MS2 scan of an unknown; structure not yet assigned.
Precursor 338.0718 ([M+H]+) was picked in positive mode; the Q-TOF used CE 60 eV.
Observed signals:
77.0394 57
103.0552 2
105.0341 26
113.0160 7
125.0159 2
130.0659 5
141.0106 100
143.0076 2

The [M+H]+ assignment implies a neutral mass of 338.0718 - 1.0073 = 337.0645 Da.
10 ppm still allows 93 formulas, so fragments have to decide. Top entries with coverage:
C11H14F3N5S2 +0.7 ppm, 100%
C17H17Cl2NO2 +2.6 ppm, 99%
C13H10ClF2N7 -2.7 ppm, 100%
C10H10F3N5O5 +3.3 ppm, 100%
Coverage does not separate C17H17Cl2NO2 from C11H14F3N5S2; the formula is C17H17Cl2NO2 (+2.6 ppm, RDBE 9).
MS2 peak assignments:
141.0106 C7H6ClO+, loss of C10H12ClNO
130.0659 C9H8N+, loss of C8H10Cl2O2
113.0160 C6H6Cl+, loss of C11H12ClNO2
105.0341 C7H5O+, loss of C10H13Cl2NO
77.0394 C6H5+, loss of C11H13Cl2NO2; phenyl
This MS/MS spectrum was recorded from Oc1cccc(CN2CCOC(c3ccc(Cl)cc3)C2)c1Cl, which has the formula C17H17Cl2NO2.
